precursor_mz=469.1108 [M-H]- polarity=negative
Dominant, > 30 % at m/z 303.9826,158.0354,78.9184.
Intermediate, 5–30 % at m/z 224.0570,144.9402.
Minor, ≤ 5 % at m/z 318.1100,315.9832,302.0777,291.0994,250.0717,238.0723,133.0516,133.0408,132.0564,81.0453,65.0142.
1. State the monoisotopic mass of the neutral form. 470.1178
2. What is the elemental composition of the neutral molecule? C20H23BrN8O
3. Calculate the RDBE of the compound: 13
4. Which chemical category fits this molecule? Benzenoids > Benzene and substituted derivatives > N-phenylureas
5. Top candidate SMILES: O=C(Nc1cccc(Nc2ncc(Br)c(NCCc3cnc[nH]3)n2)c1)N1CCCC1
6. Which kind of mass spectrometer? Orbitrap ID-X
7. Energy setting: NCE 60
